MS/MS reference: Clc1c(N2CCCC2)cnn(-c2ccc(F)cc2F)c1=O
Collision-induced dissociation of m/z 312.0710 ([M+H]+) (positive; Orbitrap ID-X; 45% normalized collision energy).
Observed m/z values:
```text
[55.054 14]
[68.049 9]
[70.065 30]
[119.060 8]
[121.076 8]
[128.030 16]
[130.053 14]
[141.026 21]
[180.026 9]
[183.032 9]
[185.992 9]
[207.037 16]
[213.987 13]
[216.003 9]
[223.007 100]
[243.013 69]
[265.054 9]
[270.024 15]
[276.095 65]
[312.071 99]
```
